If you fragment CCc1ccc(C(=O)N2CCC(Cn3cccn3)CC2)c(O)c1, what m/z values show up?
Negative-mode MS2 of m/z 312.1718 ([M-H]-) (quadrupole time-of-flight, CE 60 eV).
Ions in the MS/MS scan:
1) 67.0306 / 0.434 C3H3N2-
2) 106.0423 / 1.000
3) 119.0501 / 0.123 C8H7O-
4) 120.0583 / 0.059
5) 121.0661 / 0.491 C8H9O-
6) 131.0386 / 0.026 C8H5NO-
7) 146.0613 / 0.112 C9H8NO-
8) 149.0605 / 0.023 C9H9O2-
9) 164.0713 / 0.042 C9H10NO2-
Ion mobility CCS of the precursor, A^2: 179.3
